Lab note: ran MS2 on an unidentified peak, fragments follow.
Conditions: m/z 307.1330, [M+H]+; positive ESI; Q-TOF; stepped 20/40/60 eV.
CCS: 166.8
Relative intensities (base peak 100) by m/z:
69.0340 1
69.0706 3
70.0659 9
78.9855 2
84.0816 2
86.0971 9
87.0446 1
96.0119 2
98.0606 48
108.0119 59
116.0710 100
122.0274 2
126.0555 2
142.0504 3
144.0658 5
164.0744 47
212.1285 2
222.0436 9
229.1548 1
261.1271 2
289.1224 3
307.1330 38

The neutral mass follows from [M+H]+ as 307.1330 - 1.0073 = 306.1257 Da.
Accurate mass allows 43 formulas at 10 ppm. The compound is C12H22N2O5S (+2.6 ppm, 3 rings plus double bonds).
Formulas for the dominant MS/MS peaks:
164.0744 C6H14NO2S+, loss of C6H9NO3
116.0710 C5H10NO2+, loss of C7H13NO3S
108.0119 C2H6NO2S+, loss of C10H17NO3
98.0606 C5H8NO+, loss of C7H15NO4S
70.0659 C4H8N+, loss of C8H15NO5S; pyrrolinium (proline/pyrrolidine immonium)
For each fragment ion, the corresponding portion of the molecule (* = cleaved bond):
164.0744 *C(NS(C)(=O)=O)C(C)CC
116.0710 *N1CCC(C(=O)O)C1
108.0119 *C(*)NS(C)(=O)=O
70.0659 *C1CCN(*)C1
Best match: 1-(2-methanesulfonamido-3-methylpentanoyl)pyrrolidine-3-carboxylic acid (C12H22N2O5S), SMILES N1(C(=O)C(NS(C)(=O)=O)C(C)CC)CCC(C(=O)O)C1
